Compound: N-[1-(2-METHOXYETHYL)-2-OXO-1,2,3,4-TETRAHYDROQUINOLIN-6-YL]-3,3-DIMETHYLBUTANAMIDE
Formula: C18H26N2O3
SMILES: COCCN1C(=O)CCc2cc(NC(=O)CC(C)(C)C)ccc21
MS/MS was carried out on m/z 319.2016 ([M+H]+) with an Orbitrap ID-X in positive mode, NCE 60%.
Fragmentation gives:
strong (>30%): 287.176 189.102 161.107 147.091 57.070
medium (5-30%): 259.181 231.113 229.097 188.094 146.084 144.080 135.091 133.076 132.068 71.085
